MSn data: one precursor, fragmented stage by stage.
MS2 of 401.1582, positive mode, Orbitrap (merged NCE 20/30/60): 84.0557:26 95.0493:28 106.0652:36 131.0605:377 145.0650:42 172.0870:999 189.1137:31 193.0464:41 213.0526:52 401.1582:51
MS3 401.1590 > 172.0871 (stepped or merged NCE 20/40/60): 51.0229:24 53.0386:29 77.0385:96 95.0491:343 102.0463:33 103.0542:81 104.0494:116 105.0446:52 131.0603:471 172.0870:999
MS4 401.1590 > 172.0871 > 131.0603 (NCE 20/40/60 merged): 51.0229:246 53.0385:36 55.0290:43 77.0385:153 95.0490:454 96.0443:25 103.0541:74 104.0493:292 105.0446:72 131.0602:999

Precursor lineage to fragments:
C21H20F3N4O+ -(C11H10F3NO)-> C10H10N3+ -(C2H3N)-> C8H7N2+
adduct: [M+H]+
formula: C21H19F3N4O
smiles: Cc1nc(C(NC(=O)C2CC2c2ccc(C(F)(F)F)cc2)c2ccccc2)n[nH]1
